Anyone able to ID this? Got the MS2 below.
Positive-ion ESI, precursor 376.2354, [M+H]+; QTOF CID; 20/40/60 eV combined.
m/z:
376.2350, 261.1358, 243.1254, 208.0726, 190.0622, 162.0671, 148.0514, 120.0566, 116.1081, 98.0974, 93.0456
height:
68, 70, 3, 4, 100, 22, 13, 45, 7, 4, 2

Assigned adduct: [M+H]+. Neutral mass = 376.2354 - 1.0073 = 375.2281 Da.
At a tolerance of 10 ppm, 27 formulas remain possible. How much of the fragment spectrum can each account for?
C16H30FN5O4 -0.2 ppm, 100%
C17H34N3O4P -1.5 ppm, 100%
C19H29N5O3 +2.9 ppm, 100%
Tied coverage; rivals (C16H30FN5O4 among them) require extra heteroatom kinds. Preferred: C19H29N5O3, +2.9 ppm, RDBE 8.
Interpretation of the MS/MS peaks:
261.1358 C13H17N4O2+, loss of C6H13NO
243.1254 C13H15N4O+, loss of C6H15NO2
190.0622 C9H8N3O2+, loss of C10H22N2O
162.0671 C8H8N3O+, loss of C11H22N2O2
148.0514 C7H6N3O+, loss of C12H24N2O2
120.0566 C6H6N3+, loss of C13H24N2O3
116.1081 C6H14NO+, loss of C13H16N4O2
98.0974 C6H12N+, loss of C13H18N4O3
Give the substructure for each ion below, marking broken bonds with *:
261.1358 *C(C)(C)CNC(=O)c1nc(-c2cnn(C)c2)oc1C
190.0622 *C(=O)c1nc(-c2cnn(C)c2)oc1C
162.0671 *c1nc(-c2cnn(C)c2)oc1C
116.1081 *N1CC(C)OC(C)C1
The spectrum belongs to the C19H29N5O3 compound Cc1oc(-c2cnn(C)c2)nc1C(=O)NCC(C)(C)N1CC(C)OC(C)C1.
